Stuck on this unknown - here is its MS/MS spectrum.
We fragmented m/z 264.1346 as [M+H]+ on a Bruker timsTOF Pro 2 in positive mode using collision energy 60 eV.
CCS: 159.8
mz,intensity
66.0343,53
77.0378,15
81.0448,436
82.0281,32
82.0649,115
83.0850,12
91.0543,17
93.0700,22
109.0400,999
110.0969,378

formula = C13H17N3O3
smiles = Cc1nc(C(=O)N2CCC3(C(=O)O)CCCC23)c[nH]1
